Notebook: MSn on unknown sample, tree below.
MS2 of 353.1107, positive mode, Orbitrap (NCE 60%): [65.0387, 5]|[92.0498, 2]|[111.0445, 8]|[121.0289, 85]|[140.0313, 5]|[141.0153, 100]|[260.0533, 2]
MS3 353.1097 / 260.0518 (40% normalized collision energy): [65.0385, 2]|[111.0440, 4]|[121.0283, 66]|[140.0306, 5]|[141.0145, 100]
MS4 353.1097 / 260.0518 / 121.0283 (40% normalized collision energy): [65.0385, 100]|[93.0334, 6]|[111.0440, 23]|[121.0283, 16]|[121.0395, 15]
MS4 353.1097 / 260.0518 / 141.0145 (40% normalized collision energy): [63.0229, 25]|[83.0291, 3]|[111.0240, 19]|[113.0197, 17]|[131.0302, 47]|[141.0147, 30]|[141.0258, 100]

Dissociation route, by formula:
C20H15F2N2O2+, minus C6H7N gives C14H8F2NO2+, minus C7H5NO gives C7H3F2O+
What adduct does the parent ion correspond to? [M+H]+
So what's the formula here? C20H14F2N2O2
Putative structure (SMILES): c1c(F)ccc(F)c1C(=O)Nc1ccc(C(=O)Nc2ccccc2)cc1
